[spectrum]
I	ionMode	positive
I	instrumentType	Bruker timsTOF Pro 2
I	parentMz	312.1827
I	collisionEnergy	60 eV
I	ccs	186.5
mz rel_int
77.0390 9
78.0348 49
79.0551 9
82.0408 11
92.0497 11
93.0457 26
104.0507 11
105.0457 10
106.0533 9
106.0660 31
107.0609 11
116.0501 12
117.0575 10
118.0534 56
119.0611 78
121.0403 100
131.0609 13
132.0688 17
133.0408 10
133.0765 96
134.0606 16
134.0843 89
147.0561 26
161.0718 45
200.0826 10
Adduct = [M+H]+
Formula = C17H21N5O
Smiles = CC(C1CC1)n1cc(NC(=O)c2ccc(NC3CC3)nc2)cn1
